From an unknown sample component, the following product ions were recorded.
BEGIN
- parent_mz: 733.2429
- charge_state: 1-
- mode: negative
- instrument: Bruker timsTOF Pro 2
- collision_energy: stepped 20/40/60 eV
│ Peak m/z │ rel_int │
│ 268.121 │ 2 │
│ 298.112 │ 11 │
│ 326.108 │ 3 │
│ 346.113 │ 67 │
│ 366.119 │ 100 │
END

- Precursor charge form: [2M-H]-
- Formula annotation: C16H16F3N5O2
- Substructure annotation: amide; benzene ring; imidazole; pyrazole; trifluoromethyl
- SMILES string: c1c(C(C)NC(=O)c2ccc3c(c2)[nH]c(=O)n3CC(F)(F)F)cnn1C
